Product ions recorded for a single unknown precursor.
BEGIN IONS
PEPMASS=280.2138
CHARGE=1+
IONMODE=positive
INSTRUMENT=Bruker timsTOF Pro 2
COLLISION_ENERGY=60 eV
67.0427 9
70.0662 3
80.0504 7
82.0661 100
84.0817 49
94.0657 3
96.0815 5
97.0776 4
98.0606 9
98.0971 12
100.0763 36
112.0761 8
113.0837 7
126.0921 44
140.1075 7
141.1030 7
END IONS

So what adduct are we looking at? [M+H]+. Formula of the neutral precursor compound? C14H25N5O. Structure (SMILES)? CCCn1ncnc1CN1CCC(N2CCOCC2)C1.
